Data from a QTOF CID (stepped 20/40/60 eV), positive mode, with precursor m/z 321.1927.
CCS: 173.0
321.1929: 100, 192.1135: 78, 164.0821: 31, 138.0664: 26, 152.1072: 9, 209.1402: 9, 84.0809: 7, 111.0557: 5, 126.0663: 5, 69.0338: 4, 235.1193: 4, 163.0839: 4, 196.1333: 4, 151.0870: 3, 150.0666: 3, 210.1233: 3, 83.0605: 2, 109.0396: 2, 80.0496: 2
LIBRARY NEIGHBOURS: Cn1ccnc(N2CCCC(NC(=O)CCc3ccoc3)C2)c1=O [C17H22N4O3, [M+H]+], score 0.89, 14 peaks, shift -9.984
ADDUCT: [M+H]+
NEUTRAL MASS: 320.1848
CANDIDATE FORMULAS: C16H24N4O3 (+1.8 ppm), C16H32O2S2 (+3.3 ppm), C15H29ClN2O3 (-3.9 ppm), C15H28O7 (+6.0 ppm); 18 CHNOPSFCl formulas within 10 ppm
FORMULA: C16H24N4O3
SMILES: Cn1ccnc(N2CCCC(NC(=O)C3CCOC3C)C2)c1=O
